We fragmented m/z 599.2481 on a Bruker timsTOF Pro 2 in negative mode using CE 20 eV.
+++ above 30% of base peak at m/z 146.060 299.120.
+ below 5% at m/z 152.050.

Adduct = [2M-H]-
Neutral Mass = 300.1274
Formula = C17H17FN2O2
Fragments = 299.120 C17H16FN2O2-; 146.060 C9H8NO-
Name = 2-(3-fluorophenyl)-N-(2-oxo-1,2,5,6,7,8-hexahydroquinolin-5-yl)acetamide
Smiles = O=C(Cc1cccc(F)c1)NC1CCCc2[nH]c(=O)ccc21
